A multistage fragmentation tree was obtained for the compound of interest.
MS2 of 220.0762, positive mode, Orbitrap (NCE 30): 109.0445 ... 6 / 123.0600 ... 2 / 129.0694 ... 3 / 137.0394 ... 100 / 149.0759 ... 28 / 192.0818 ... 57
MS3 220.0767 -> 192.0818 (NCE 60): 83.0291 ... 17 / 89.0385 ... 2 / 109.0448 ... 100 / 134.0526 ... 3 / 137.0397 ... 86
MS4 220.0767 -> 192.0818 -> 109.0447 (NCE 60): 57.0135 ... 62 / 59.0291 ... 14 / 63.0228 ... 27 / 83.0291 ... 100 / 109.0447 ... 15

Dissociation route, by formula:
C12H11FNO2+ -(CO)-> C11H11FNO+ -(C4H5NO)-> C7H6F+
Q: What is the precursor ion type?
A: [M+H-H2O]+
Q: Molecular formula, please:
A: C12H12FNO3
Q: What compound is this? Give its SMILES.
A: Cc1ccc(F)c(C(=O)NC2(C(=O)O)CC2)c1
